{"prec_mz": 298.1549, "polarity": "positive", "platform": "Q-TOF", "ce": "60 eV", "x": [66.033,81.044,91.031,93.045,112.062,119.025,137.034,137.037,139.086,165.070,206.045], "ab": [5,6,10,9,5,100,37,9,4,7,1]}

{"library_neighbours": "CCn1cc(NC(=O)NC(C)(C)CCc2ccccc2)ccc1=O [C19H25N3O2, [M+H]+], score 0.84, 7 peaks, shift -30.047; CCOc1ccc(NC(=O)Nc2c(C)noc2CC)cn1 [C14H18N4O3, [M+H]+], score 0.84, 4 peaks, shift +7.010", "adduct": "[M+H-H2O]+", "candidate_formulas": "C17H21N3O3 (-0.3 ppm), C15H23F2N3S (+0.4 ppm), C13H25F3NO2P (+2.2 ppm), C9H22FN5O6 (+8.8 ppm); 34 CHNOPSFCl formulas within 10 ppm", "formula": "C17H21N3O3", "groups": "amide; phenol; benzene ring; pyrazole", "smiles": "CCn1nc(C)c(C(=O)N2CCOc3cc(O)ccc3C2)c1C"}
